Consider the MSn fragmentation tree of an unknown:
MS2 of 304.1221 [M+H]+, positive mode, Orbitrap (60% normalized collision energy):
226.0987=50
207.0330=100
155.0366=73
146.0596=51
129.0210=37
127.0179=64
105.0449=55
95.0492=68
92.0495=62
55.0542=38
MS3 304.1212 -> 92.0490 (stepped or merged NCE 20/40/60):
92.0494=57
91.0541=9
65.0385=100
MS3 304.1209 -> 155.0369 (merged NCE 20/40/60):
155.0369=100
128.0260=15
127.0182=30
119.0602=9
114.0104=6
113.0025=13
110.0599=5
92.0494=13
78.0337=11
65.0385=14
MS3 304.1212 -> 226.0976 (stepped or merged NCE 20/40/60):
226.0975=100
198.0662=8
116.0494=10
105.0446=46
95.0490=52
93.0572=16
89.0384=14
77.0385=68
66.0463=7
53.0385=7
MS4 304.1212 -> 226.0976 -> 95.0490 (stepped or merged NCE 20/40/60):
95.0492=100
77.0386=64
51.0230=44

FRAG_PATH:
C16H19ClN3O+ -(C3H7Cl)-> C13H12N3O+
Formula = C16H18ClN3O
Smiles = CC1CCN(c2cnn(-c3ccccc3)c(=O)c2Cl)CC1
